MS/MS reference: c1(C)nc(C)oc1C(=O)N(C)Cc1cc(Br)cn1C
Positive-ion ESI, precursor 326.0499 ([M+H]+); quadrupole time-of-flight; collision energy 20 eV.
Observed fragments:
≤ 5 % | 137.0716,167.0817,246.1259
5–30 % | 155.0819,189.1031,124.0400
> 30 % | 326.0505,171.9760,153.0664
